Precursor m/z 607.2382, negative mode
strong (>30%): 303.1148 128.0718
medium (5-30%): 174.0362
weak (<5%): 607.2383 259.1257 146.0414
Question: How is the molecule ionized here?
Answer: [2M-H]-
Question: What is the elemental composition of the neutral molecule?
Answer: C16H17FN2O3
Question: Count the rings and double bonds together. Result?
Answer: 9
Question: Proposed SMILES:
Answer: CC1(C(=O)O)CCN(C(=O)Cc2c[nH]c3cc(F)ccc23)C1
Question: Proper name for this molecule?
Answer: 1-[2-(6-fluoro-1H-indol-3-yl)acetyl]-3-methylpyrrolidine-3-carboxylic acid
Question: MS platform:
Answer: Bruker timsTOF Pro 2
Question: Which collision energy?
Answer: 20/40/60 eV combined
Question: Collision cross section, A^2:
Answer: 235.8
